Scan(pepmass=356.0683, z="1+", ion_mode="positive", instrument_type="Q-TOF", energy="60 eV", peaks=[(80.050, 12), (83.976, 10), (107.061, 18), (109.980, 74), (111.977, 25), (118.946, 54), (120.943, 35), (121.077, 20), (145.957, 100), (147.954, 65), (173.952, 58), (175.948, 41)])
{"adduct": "[M+H]+", "neutral_mass": "355.0603", "candidate_formulas": "C14H11F2N3O6 (-1.6 ppm), C14H15Cl2N5O2 (+2.1 ppm), C12H19ClFN3O2S2 (+5.3 ppm); 127 CHNOPSFCl formulas within 10 ppm", "formula": "C14H15Cl2N5O2", "fragments": "173.952 C6H2Cl2NO+; 145.957 C5H2Cl2N+; 121.077 C7H9N2+; 109.980 C5HClN+; 107.061 C6H7N2+", "groups": "amide; methoxy; pyridine; pyrrolidine; aryl chloride", "smiles": "COC1CN(C(=O)c2c(Cl)cncc2Cl)CC1c1cn(C)nn1"}
